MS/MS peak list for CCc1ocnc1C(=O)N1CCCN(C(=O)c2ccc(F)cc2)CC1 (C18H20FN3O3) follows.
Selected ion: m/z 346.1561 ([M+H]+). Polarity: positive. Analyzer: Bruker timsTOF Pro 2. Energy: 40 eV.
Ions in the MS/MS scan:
**Large, over 30%** 123.0244 [C7H4FO+]
**Medium, 5 to 30%** 95.0294 [C6H4F+] / 124.0397 [C6H6NO2+]
